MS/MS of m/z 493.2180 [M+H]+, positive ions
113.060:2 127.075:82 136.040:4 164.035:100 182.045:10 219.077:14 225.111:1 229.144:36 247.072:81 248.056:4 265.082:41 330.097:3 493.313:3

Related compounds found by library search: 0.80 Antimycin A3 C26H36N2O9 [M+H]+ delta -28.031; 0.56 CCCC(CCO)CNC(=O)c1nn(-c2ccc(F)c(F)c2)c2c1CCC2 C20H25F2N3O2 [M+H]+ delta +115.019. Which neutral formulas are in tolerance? C24H32N2O9 (-0.1 ppm), C19H39Cl2FN4O3S (+0.7 ppm), C30H30F2O4 (-1.0 ppm), C21H36ClF3O7 (+1.1 ppm); 140 CHNOPSFCl formulas within 5 ppm. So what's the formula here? C24H32N2O9. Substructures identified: carboxylic acid; ester; amide; phenol; benzene ring. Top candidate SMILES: C(C)C(C(=O)O)C(OC(=O)C(C)CC)C(C)OC(=O)C(=CC)NC(=O)c1cccc(NC=O)c1O. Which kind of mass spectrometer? Orbitrap ID-X. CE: NCE 20%.
